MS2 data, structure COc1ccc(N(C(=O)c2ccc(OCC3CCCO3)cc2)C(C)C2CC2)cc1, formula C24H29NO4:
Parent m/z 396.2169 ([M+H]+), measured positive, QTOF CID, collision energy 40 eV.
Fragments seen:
mass: 67.055, h: 24, assignment: C5H7+ / mass: 69.070, h: 40, assignment: C5H9+ / mass: 85.065, h: 215, assignment: C5H9O+ / mass: 93.034, h: 22, assignment: C6H5O+ / mass: 121.029, h: 1000, assignment: C7H5O2+ / mass: 122.061, h: 46, assignment: C7H8NO+ / mass: 124.076, h: 41, assignment: C7H10NO+ / mass: 205.086, h: 392, assignment: C12H13O3+ / mass: 226.087, h: 36, assignment: C14H12NO2+ / mass: 244.097, h: 237, assignment: C14H14NO3+
mass: 328.155, h: 218, assignment: C19H22NO4+
CCS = 202.1
